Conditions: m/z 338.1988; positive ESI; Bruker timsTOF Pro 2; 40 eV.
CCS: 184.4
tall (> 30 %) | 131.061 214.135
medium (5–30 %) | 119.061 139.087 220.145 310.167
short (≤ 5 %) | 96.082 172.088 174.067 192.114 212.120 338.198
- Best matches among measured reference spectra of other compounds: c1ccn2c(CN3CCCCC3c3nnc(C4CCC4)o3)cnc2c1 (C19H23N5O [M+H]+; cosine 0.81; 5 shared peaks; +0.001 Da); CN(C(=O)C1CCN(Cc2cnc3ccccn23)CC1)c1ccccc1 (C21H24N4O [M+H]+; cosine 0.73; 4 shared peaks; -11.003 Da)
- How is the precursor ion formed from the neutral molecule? [M+H]+
- What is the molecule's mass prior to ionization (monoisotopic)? 337.1903
- Which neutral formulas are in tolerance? C16H32FNOS2 (+1.7 ppm), C15H31NO5S (-2.3 ppm), C19H23N5O (+3.7 ppm), C14H29FN3O3P (-4.5 ppm); 21 CHNOPSFCl formulas within 10 ppm
- Proposed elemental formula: C19H23N5O
- For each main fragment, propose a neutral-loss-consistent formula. 214.135 C13H16N3+, 139.087 C7H11N2O+, 131.061 C8H7N2+
- Compound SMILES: c1cc(CN2CCCCC2c2nnc(C3CCC3)o2)n2ccnc2c1
